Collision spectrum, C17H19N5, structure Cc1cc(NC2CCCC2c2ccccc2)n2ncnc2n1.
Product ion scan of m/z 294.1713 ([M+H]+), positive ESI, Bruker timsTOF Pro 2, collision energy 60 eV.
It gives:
150.0778; 12 C6H8N5+ | 109.0512; 48 | 108.0561; 7 | 91.0545; 100 C7H7+ | 67.0292; 4 | 65.0389; 3 C5H5+
Collision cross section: 166.6
